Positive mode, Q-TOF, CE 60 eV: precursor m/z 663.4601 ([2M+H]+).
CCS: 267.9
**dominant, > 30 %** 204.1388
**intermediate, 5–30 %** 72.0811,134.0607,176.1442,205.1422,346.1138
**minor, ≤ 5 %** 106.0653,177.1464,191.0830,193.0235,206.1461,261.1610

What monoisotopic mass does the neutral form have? 331.2260. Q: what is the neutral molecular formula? C19H29N3O2. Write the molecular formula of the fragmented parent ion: C38H59N6O4+. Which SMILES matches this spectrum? Cc1c(NC(C)C(C)C)cccc1C(=O)NCC(=O)N1CCCC1.
